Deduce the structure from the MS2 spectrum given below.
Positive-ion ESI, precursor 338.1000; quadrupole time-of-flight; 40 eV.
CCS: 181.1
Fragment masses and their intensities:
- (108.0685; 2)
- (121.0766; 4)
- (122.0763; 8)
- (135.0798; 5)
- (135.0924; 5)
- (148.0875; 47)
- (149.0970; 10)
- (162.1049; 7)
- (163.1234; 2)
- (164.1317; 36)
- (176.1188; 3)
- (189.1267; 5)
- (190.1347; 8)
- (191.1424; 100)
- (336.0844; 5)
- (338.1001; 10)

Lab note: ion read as [M+H]+, so M = 338.1000 - 1.0073 = 337.0927 Da.
Neutral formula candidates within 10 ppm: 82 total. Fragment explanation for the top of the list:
C12H20FN3O3S2 -0.9 ppm, 100%
C14H19Cl2F2N3 +0.9 ppm, 100%
C15H19N3O2S2 +2.5 ppm, 100%
Although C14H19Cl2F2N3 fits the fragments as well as C15H19N3O2S2 does, the formula is C15H19N3O2S2 (+2.5 ppm, RDBE 8).
Formulas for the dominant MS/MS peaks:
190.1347 C11H16N3+, loss of C4H4O2S2
164.1317 C10H16N2+, loss of C5H4NO2S2
148.0875 C8H10N3+, loss of C7H10O2S2
135.0924 C8H11N2+, loss of C7H9NO2S2
121.0766 C7H9N2+, loss of C8H11NO2S2
Suggested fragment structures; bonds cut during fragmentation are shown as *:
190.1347 *Nc1cnc(N2CCCCC2)c(C)c1
Output: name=N-[5-methyl-6-(piperidin-1-yl)pyridin-3-yl]thiophene-3-sulfonamide; formula=C15H19N3O2S2; smiles=Cc1cc(NS(=O)(=O)c2ccsc2)cnc1N1CCCCC1
